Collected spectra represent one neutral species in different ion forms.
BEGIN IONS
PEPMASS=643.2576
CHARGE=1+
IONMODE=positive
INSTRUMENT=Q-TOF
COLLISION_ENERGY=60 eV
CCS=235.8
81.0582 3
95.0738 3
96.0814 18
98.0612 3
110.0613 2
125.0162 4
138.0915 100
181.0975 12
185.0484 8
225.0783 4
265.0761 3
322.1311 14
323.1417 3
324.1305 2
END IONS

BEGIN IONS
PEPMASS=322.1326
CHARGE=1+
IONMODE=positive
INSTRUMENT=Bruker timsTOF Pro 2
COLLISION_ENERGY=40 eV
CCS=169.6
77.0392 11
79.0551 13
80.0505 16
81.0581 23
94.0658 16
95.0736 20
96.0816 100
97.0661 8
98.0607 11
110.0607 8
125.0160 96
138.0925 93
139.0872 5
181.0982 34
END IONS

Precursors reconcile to 321.1252 from 643.2576 as [2M+H]+; 321.1253 from 322.1326 as [M+H]+.
- Top-ranked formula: C16H20ClN3O2
- Determine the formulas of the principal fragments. from the [2M+H]+ precursor, 322.1311 C16H21ClN3O2+; 185.0484 C8H10ClN2O+; 181.0975 C9H13N2O2+; 138.0915 C8H12NO+; 96.0814 C6H10N+
- In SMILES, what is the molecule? CCC(NC(=O)NCc1cccc(Cl)c1)c1c(C)noc1C
